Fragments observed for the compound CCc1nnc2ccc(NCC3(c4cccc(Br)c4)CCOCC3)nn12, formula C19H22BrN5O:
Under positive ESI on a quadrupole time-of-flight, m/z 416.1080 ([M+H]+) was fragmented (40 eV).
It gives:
# dominant (over 30%)
149.0830	416.1088	177.1017
# intermediate (5 to 30%)
164.0938	148.0749
# minor (up to 5%)
95.0480	176.0942
Ion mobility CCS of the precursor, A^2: 188.7
